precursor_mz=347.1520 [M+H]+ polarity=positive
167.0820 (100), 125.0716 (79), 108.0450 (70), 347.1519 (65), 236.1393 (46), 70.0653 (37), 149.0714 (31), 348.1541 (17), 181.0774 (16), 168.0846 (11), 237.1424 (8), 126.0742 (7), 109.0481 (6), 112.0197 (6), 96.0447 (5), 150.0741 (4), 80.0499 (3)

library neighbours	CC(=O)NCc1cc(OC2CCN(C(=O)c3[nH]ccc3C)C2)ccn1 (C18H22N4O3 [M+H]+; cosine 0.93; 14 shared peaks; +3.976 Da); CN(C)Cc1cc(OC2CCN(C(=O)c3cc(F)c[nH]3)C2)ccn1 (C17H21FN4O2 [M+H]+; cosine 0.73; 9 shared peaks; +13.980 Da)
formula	C17H19FN4O3
fragments	236.1393 C12H18N3O2+, 167.0820 C8H11N2O2+, 70.0653 C4H8N+
diagnostic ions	70.0653 = pyrrolinium (proline/pyrrolidine immonium)
smiles	CC(=O)NCc1cc(OC2CCN(C(=O)c3cc(F)c[nH]3)C2)ccn1
name	N-[(4-{[1-(4-fluoro-1H-pyrrole-2-carbonyl)pyrrolidin-3-yl]oxy}pyridin-2-yl)methyl]acetamide
instrument	Bruker timsTOF Pro 2
collision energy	stepped 20/40/60 eV
ccs	187.1
